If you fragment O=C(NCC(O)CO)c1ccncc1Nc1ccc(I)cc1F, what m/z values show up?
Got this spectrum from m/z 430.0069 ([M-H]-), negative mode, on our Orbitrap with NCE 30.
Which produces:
93.045 <5> "C5H5N2-" / 94.030 <6> / 126.905 <100> "I-" / 137.035 <30> / 292.958 <10> "C11H6IN2-" / 312.963 <31> "C11H7FIN2-" / 334.954 <7> / 335.963 <21> "C12H7IN3O-" / 349.979 <8> "C13H9IN3O-" / 356.952 <10> / 409.999 <32> "C15H13IN3O3-" / 430.005 <34> "C15H14FIN3O3-"
